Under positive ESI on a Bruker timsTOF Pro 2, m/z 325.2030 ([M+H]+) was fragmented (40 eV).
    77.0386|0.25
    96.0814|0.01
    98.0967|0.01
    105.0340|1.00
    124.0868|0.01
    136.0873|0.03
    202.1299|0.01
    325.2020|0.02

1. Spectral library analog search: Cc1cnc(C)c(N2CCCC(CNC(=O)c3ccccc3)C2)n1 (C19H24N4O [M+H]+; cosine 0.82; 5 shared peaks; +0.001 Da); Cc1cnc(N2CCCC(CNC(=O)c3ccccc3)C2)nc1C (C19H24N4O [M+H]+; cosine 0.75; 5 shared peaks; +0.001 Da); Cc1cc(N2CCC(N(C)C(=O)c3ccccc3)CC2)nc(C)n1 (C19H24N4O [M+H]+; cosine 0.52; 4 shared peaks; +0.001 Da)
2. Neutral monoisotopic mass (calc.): 324.1950
3. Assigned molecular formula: C19H24N4O
4. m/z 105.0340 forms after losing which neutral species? C12H20N4
5. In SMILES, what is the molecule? Cc1cnc(NCC2CCN(C(=O)c3ccccc3)CC2)nc1C
